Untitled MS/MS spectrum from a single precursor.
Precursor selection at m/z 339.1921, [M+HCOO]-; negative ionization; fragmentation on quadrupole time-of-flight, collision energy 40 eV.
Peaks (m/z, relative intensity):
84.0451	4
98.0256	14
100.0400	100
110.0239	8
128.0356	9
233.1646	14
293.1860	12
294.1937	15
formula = C16H26N2O3
smiles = C12CC3CC(CC(C3)C1CNC(=O)NC1COCC1O)C2
